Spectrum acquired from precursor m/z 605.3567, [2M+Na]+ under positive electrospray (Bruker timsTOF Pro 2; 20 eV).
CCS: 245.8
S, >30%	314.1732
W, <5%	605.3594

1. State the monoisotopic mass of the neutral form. 291.1834
2. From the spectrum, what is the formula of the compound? C17H25NO3
